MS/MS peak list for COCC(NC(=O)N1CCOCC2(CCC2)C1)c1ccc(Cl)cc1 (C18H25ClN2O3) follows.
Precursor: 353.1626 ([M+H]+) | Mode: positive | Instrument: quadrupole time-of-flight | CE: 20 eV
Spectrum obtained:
ABUNDANT [30-100%]	142.1236 [C8H16NO+] / 185.1293 [C9H17N2O2+]
LESS ABUNDANT [5-30%]	81.0702 [C6H9+] / 168.1027 [C9H14NO2+] / 169.0424 [C9H10ClO+] / 321.1370 [C17H22ClN2O2+] / 353.1631 [C18H26ClN2O3+]
LOW ABUNDANCE [0-5%]	88.0398 [C3H6NO2+]
